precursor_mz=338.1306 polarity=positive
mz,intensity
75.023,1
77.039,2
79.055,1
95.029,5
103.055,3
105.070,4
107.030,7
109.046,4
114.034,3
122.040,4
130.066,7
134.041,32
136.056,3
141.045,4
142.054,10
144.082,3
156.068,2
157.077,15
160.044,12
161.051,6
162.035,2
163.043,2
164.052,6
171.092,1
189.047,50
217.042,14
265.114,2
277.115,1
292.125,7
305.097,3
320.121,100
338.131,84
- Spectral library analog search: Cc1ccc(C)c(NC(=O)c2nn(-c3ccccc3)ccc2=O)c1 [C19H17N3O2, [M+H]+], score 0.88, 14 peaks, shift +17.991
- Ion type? [M+H]+
- Monoisotopic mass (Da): 337.1227
- Formula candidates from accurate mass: C19H16FN3O2 (+2.0 ppm), C19H19N3OS (-4.6 ppm), C11H23F3NO5P (-9.7 ppm); 62 CHNOPSFCl formulas within 10 ppm
- Which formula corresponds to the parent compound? C19H16FN3O2
- From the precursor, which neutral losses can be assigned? H2O (water) to 320.121
- Fingerprint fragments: 109.046 = fluorobenzyl; 77.039 = phenyl
- Propose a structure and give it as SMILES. Cc1cccc(C)c1NC(=O)c1nn(-c2ccc(F)cc2)ccc1=O
- Instrument: Bruker timsTOF Pro 2
- CE: 20/40/60 eV combined
- Collision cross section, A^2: 181.6
